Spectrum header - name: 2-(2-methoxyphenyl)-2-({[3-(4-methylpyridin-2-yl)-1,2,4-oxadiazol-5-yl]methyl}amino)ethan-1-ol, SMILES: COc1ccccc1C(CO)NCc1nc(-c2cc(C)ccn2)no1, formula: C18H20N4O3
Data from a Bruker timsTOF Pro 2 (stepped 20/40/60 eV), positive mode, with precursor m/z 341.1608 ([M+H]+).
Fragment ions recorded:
# big peaks
191.0928, 162.0662, 151.0757, 91.0542
# mid-size peaks
134.0701, 133.0653, 121.0648, 119.0612, 119.0498, 118.0412, 105.0685, 92.0497
CCS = 181.9
